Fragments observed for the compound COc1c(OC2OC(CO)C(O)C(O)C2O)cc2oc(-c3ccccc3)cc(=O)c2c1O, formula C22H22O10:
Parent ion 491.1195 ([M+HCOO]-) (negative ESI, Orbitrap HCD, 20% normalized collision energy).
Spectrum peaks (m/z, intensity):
283.0602,"100"
445.1134,"95"
44.9977,"3"
325.0706,"2"
